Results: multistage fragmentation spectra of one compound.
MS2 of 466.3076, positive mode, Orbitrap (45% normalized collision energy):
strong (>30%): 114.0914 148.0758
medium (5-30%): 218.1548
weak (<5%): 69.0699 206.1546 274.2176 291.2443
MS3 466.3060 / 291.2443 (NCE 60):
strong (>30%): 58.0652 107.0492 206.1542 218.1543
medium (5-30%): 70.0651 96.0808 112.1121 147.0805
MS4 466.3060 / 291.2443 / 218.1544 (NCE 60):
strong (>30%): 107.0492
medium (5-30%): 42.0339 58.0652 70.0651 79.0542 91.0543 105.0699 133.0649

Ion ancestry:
C28H40N3O3+, minus C10H9NO2 gives C18H31N2O+, minus C4H11N gives C14H20NO+
Q: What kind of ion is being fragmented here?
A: [M+H]+
Q: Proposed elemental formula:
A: C28H39N3O3
Q: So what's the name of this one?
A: JDTic
Q: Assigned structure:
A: CC(C)C(CN1CCC(C)(c2cccc(O)c2)C(C)C1)NC(=O)C1Cc2ccc(O)cc2CN1
